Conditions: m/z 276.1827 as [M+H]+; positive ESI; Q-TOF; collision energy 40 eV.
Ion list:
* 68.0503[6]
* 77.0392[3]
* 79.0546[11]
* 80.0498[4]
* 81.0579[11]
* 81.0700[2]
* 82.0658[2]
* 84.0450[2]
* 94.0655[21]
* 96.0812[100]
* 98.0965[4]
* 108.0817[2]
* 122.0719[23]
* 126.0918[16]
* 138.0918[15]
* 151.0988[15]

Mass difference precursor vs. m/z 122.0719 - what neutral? C8H14N2O
Deduce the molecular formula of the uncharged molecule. C14H21N5O
Proposed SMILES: CC(C)(C)c1cnc(CNC2CCc3ncnn3C2)o1
